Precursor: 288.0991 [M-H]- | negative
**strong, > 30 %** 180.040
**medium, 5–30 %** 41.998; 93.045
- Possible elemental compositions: C14H15N3O4 (+0.4 ppm), C11H19ClF3NO2 (+2.5 ppm), C9H16ClN7O2 (+3.4 ppm), C7H12F5N7 (-3.7 ppm); 15 CHNOPSFCl formulas within 5 ppm
- Which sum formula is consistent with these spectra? C14H15N3O4
- Key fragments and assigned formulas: 41.998 CNO-
- What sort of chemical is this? Carboxylic acids and derivatives / Amino acids, peptides, and analogues
- Compound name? Z-His-OH
- What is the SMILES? O=C(NC(Cc1cnc[nH]1)C(=O)O)OCc1ccccc1
- Which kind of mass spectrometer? Orbitrap ID-X
- Energy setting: merged NCE 15/20/60
